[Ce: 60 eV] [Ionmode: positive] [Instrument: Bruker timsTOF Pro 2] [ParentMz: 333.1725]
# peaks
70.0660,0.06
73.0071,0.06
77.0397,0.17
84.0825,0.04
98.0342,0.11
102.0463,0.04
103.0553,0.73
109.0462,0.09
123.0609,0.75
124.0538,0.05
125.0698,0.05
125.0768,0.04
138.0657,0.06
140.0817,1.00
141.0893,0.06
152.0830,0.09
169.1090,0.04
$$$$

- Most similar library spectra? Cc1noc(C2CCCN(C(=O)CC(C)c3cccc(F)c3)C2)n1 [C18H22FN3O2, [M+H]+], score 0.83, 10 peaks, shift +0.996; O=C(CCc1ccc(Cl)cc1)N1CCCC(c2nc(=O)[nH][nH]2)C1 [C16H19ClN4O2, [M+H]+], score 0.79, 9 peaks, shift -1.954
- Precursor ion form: [M+H]+
- Formulas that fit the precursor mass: C8H23F2N8O2P (+0.8 ppm), C17H21FN4O2 (+1.1 ppm), C13H26F2O7 (+1.7 ppm), C14H22F2N4O3 (-2.3 ppm); 41 CHNOPSFCl formulas within 10 ppm
- Composition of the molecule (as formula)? C17H21FN4O2
- Do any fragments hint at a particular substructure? 109.0462 = fluorobenzyl, 84.0825 = tetrahydropyridinium (piperidine type)
- rdbe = 9
- Structure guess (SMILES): CC(CC(=O)N1CCCC(c2nc(=O)[nH][nH]2)C1)c1ccc(F)cc1
